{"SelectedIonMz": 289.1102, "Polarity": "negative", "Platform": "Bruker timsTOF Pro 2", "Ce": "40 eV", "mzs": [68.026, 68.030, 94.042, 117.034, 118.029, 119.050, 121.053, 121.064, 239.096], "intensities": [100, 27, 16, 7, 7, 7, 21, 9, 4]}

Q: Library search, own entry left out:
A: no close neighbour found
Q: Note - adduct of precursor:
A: [M-H]-
Q: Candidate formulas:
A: C14H15FN4O2 (-1.5 ppm), C12H20FN2O3P (-7.2 ppm), C14H18N4OS (-9.2 ppm); 30 CHNOPSFCl formulas within 10 ppm
Q: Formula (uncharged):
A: C14H15FN4O2
Q: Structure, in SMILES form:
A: CC(C(=O)NC1(c2ccccc2F)COC1)n1cncn1
Q: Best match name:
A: N-[3-(2-fluorophenyl)oxetan-3-yl]-2-(1H-1,2,4-triazol-1-yl)propanamide
